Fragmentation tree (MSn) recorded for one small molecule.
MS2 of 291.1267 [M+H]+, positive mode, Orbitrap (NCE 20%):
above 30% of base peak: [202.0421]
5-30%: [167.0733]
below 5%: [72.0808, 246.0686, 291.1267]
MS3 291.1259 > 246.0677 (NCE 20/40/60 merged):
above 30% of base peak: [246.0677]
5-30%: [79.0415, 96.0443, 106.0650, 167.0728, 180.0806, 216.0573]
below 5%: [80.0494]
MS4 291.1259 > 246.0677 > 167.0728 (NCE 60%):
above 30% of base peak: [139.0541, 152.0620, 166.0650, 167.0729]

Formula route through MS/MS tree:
C16H20ClN2O+ -(C2H7N)-> C14H13ClNO+ -(C2H4ClO)-> C12H9N+
1. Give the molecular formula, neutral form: C16H19ClN2O
2. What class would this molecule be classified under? Benzene and substituted derivatives / Benzylethers
3. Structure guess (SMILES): CN(C)CCOC(c1ccc(Cl)cc1)c1ccccn1
4. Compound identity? carbinoxamine
